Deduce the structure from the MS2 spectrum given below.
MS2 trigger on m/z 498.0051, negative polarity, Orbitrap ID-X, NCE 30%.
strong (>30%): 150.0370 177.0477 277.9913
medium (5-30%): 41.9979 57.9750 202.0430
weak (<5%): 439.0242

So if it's [M-H]-, the molecule itself is 498.0051 + 1.0073 = 499.0124 Da.
Elemental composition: C21H18BrN5OS2, -2.5 ppm, RDBE 15.
Can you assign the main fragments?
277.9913 C11H9BrN3O-, loss of C10H8N2S2
177.0477 C9H9N2S-, loss of C12H8BrN3OS
150.0370 C8H8NS-, loss of C13H9BrN4OS
57.9750 CNS-, loss of C20H17BrN4OS
41.9979 CNO-, loss of C20H17BrN4S2; cyanate
Answer: C21H18BrN5OS2, N#Cc1c(NC(=S)NC(=O)c2ccc(Cn3cc(Br)cn3)cc2)sc2c1CCCC2
